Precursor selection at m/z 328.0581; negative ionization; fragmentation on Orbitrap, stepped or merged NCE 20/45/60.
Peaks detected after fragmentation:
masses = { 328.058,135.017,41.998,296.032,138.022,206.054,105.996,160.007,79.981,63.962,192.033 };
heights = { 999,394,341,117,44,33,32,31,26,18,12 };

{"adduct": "[M-H]-", "neutral_mass": "329.0657", "candidate_formulas": "C10H14F3N3O4S (-1.0 ppm), C11H7F4N7O (+1.7 ppm), C13H13F2N3O3S (+2.5 ppm), C12H15ClF3NO4 (+3.7 ppm); 40 CHNOPSFCl formulas within 5 ppm", "formula": "C10H14F3N3O4S", "precursor_ion": "C10H13F3N3O4S-", "neutral_losses": "CH4O (methanol) to 296.032", "smiles": "COCCS(=O)(=O)NC(=O)C(C)n1ccc(C(F)(F)F)n1"}
